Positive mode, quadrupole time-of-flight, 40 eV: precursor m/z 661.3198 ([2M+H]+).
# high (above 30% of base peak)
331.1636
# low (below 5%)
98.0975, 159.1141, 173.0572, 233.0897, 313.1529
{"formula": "C16H21F3N2O2", "rdbe": "6", "smiles": "CC(NC(=O)NC1CCC(O)CC1)c1ccc(C(F)(F)F)cc1"}
